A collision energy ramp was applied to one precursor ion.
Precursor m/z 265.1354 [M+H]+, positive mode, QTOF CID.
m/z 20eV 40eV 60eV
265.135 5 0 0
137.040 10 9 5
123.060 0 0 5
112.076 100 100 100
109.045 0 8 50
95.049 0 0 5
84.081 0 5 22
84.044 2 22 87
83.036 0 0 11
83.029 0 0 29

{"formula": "C14H17FN2O2", "smiles": "CCN1CC(NC(=O)c2ccc(C)c(F)c2)CC1=O", "name": "N-(1-ethyl-5-oxopyrrolidin-3-yl)-3-fluoro-4-methylbenzamide"}
